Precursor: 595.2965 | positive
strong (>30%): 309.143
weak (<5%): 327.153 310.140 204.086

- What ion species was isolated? [2M+Na]+
- Exact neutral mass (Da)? 286.1542
- Elemental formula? C14H18N6O
- Please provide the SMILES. CC(c1cccnc1)N(C)C(=O)c1nc2n(n1)CCCN2
- What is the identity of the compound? N-methyl-N-[1-(pyridin-3-yl)ethyl]-4H,5H,6H,7H-[1,2,4]triazolo[1,5-a]pyrimidine-2-carboxamide
- Which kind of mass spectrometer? Bruker timsTOF Pro 2
- CE: 40 eV
- CCS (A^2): 286.3
